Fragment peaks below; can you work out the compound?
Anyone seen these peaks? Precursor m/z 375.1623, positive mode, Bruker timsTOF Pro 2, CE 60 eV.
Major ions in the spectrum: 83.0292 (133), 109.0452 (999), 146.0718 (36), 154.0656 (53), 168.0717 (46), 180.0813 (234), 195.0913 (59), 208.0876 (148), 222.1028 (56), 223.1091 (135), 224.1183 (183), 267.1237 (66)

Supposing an [M+H]+ ion, M works out to 375.1623 - 1.0073 = 374.1550 Da.
Elemental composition C22H19FN4O (+2.0 ppm, RDBE 15), picked from 94 formulas within 10 ppm.
Going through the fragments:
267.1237 C15H15N4O+, loss of C7H5F
224.1183 C14H14N3+, loss of C8H6FNO
222.1028 C14H12N3+, loss of C8H8FNO
146.0718 C8H8N3+, loss of C14H12FNO
109.0452 C7H6F+, loss of C15H14N4O; fluorobenzyl
Substructures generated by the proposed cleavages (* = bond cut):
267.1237 *NC(=O)c1cc(-c2ccccc2)nc2c1c(C)nn2C
224.1183 *c1cc(-c2ccccc2)nc2c1c(C)nn2C
222.1028 *c1cc(-c2ccccc2)nc2c1c(C)nn2C
146.0718 *c1cc(*)c2c(C)nn(C)c2n1
Identified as N-[(4-fluorophenyl)methyl]-1,3-dimethyl-6-phenyl-1H-pyrazolo[3,4-b]pyridine-4-carboxamide (C22H19FN4O); SMILES: Cc1nn(C)c2nc(-c3ccccc3)cc(C(=O)NCc3ccc(F)cc3)c12
